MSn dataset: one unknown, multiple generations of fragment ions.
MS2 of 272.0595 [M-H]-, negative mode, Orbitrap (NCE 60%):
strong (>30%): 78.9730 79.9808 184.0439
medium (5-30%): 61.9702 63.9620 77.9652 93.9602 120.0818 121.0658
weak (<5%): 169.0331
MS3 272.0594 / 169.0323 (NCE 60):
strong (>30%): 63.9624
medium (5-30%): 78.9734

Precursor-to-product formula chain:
C11H14NO5S-, minus C3H5NO3 gives C8H9O2S-
Question: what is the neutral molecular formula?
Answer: C11H15NO5S
Question: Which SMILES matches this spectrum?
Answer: Cc1ccc(S(=O)(=O)NCC(O)C(=O)O)c(C)c1
